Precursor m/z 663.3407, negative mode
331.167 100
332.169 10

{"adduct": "[2M-H]-", "formula": "C18H24N2O4", "instrument": "Bruker timsTOF Pro 2", "collision_energy": "20 eV", "ccs": "250.7"}
